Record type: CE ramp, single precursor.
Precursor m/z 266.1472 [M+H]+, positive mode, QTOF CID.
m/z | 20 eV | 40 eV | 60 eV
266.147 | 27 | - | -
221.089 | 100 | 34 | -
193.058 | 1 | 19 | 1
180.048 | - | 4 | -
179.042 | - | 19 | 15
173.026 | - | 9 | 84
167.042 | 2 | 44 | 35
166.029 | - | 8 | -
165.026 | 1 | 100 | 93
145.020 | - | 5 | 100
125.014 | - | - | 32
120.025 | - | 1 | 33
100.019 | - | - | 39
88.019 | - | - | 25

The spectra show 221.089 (C12H11F2N2+) as the strongest signal at low energy, with 145.020 (C8H2FN2+) taking its place at high energy.
formula	C14H17F2N3
smiles	CN(C)C1CCN(c2c(F)cc(C#N)cc2F)CC1
